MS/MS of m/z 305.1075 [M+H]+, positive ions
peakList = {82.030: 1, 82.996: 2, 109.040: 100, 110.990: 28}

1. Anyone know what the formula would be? C14H16N4O2S
2. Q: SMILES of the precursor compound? c1(C(=O)N2CCN(C(=O)c3cnn(C)c3)CC2)ccsc1
3. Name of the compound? 1-(1-methyl-1H-pyrazole-4-carbonyl)-4-(thiophene-3-carbonyl)piperazine
4. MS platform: Bruker timsTOF Pro 2
5. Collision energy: 40 eV
6. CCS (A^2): 171.9
